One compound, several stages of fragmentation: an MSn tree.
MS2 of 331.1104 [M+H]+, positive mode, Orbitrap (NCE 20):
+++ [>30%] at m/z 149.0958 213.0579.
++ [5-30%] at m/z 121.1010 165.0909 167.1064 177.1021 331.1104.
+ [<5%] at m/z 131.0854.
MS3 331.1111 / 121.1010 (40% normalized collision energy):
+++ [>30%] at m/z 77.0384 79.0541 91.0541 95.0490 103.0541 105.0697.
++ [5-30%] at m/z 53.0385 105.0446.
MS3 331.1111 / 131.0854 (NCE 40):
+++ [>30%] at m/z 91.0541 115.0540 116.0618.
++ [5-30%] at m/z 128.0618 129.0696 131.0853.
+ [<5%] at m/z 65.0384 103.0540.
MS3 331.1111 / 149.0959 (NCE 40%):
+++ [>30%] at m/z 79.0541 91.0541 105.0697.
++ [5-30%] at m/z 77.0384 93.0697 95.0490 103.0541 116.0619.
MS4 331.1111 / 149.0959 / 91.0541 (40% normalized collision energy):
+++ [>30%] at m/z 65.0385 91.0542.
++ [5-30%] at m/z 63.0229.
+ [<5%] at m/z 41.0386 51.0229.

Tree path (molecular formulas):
C17H19N2O3S+, minus C8H6N2O3S gives C9H13+
C17H19N2O3S+, minus C7H8N2O3S gives C10H11+
C17H19N2O3S+, minus C7H6N2O2S gives C10H13O+, minus C3H6O gives C7H7+
Q: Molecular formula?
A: C17H18N2O3S
Q: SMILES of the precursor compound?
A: COc1c(C)cc(S(=O)(=O)n2cnc3ccccc32)c(C)c1C
